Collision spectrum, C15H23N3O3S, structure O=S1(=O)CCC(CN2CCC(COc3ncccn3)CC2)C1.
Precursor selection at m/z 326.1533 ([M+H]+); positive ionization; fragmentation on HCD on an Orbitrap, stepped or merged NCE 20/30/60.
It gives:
mz  Relative intensity
67.0540  0.03
69.0697  0.11
98.0963  0.03
133.0318  0.35
138.1277  0.26
230.1212  1.00
326.1542  0.08
